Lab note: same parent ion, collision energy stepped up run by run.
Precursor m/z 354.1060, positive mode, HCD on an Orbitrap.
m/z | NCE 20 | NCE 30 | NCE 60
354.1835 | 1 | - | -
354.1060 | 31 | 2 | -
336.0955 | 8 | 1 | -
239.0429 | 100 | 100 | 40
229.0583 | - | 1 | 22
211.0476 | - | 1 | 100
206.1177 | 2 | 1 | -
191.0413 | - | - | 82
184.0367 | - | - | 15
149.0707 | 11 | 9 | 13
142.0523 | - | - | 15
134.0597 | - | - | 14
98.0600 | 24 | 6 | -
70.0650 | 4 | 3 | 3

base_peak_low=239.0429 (C11H6F3N2O+); base_peak_high=211.0476 (C10H6F3N2+)
Q: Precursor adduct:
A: [M+H]+
Q: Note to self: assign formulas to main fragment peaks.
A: 239.0429 C11H6F3N2O+, 211.0476 C10H6F3N2+, 191.0413 C10H5F2N2+, 142.0523 C9H6N2+, 134.0597 C8H8NO+, 98.0600 C5H8NO+
Q: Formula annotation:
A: C16H14F3N3O3
Q: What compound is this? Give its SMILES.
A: c1cc(C(=O)N2CCC(C(=O)O)C2)cc(-n2ccc(C(F)(F)F)n2)c1
